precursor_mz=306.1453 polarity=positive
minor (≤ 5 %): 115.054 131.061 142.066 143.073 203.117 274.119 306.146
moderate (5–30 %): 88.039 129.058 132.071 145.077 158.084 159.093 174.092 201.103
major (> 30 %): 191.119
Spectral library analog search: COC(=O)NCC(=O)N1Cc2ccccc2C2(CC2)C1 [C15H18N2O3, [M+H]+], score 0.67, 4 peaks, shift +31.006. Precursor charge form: [M+H]+. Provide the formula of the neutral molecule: C15H19N3O4. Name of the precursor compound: methyl N-({[1-(2-methoxyethyl)-1H-indol-5-yl]carbamoyl}methyl)carbamate. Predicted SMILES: COCCn1ccc2cc(NC(=O)CNC(=O)OC)ccc21. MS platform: Bruker timsTOF Pro 2. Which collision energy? 20/40/60 eV combined. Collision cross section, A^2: 174.8.
